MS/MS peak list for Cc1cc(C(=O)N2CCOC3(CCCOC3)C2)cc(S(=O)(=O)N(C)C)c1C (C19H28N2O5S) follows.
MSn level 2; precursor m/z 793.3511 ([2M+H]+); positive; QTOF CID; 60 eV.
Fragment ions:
[240.069,100.0] [97.065,49.2] [284.095,8.0] [140.107,5.9]
Collision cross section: 265.7
